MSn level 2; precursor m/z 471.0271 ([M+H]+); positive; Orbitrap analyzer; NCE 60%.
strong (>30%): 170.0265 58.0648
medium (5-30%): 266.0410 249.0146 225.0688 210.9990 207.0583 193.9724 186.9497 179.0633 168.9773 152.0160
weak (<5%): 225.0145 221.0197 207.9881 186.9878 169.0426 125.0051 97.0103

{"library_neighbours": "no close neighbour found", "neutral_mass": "470.0194", "formula": "C16H19BrN6O2S2", "fragments": "266.0410 C11H12N3OS2+; 210.9990 C8H7N2OS2+; 207.0583 C10H11N2OS+; 193.9724 C8H4NOS2+; 186.9497 C5H4BrN2O+; 179.0633 C9H11N2S+; 152.0160 C7H6NOS+; 58.0648 C3H8N+", "rdbe": "10", "smiles": "CCN1CCc2c(sc(NC(=S)NC(=O)c3c(Br)cnn3C)c2C(N)=O)C1"}
